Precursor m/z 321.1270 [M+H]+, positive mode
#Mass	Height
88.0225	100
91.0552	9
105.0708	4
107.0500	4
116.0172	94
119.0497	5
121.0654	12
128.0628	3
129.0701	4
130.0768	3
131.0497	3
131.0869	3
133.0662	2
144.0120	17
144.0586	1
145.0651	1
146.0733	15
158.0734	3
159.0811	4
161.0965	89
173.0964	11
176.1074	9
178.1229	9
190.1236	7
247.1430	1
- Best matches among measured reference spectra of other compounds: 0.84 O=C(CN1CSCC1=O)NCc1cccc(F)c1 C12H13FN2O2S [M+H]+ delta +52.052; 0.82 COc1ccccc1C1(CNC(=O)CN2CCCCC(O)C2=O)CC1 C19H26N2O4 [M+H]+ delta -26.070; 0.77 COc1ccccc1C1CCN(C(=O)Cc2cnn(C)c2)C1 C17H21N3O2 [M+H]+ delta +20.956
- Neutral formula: C16H20N2O3S
- What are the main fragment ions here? 161.0965 C11H13O+, 146.0733 C10H10O+, 144.0120 C5H6NO2S+, 116.0172 C4H6NOS+, 88.0225 C3H6NS+
- What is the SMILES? COc1cccc(C2CCCN2C(=O)CN2CSCC2=O)c1
- Name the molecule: 3-{2-[2-(3-methoxyphenyl)pyrrolidin-1-yl]-2-oxoethyl}-1,3-thiazolidin-4-one
- Instrument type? Bruker timsTOF Pro 2
- Which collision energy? 40 eV
- CCS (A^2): 169.6
